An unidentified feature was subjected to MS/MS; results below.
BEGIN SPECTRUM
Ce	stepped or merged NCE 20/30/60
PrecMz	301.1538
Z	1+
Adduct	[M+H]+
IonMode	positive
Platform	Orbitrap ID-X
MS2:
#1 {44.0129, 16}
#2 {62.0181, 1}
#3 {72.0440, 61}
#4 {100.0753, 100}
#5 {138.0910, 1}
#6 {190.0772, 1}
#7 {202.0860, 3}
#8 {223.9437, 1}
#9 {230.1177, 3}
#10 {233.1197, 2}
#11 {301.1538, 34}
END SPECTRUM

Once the [M+H]+ adduct is accounted for, M = 301.1538 - 1.0073 = 300.1465 Da.
5 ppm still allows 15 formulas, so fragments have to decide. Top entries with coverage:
C12H21ClN6O 0.0 ppm, 97%
C11H21N6O2P +0.5 ppm, 98%
C9H24N4O5S -0.7 ppm, 99%
C17H20N2O3 -2.9 ppm, 97%
C8H22FN6O3P -3.3 ppm, 98%
Equal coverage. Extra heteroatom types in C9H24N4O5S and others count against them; C17H20N2O3 stands (-2.9 ppm, RDBE 9).
My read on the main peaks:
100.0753 C5H10NO+, loss of C12H11NO2
72.0440 C3H6NO+, loss of C14H15NO2
Cleavage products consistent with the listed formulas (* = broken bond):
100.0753 *C(=O)N(CC)CC
Taken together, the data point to CCN(CC)C(=O)Oc1cc(=O)n2c3c(cccc13)CCC2 (C17H20N2O3).
